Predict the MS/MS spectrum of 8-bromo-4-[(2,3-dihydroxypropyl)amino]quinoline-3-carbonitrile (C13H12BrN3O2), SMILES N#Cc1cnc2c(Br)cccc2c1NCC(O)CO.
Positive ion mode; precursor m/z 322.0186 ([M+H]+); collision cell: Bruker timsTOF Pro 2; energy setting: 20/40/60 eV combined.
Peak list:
strong (>30%): 247.983 [C10H7BrN3+] 322.019 [C13H13BrN3O2+]
medium (5-30%): 154.054 [C10H6N2+] 168.065 169.065 180.058 [C11H6N3+] 181.064 194.072 [C12H8N3+] 246.987 [C11H8BrN2+] 259.983 [C11H7BrN3+] 273.998 [C12H9BrN3+] 304.008 [C13H11BrN3O+]
weak (<5%): 142.053 167.061 [C11H7N2+] 195.079 [C12H9N3+] 285.998 [C13H9BrN3+]
